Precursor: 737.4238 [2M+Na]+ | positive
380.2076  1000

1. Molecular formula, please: C19H27N5O2
2. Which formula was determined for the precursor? C38H54N10NaO4+
3. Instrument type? Bruker timsTOF Pro 2
4. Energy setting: stepped 20/40/60 eV
5. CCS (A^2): 260.0
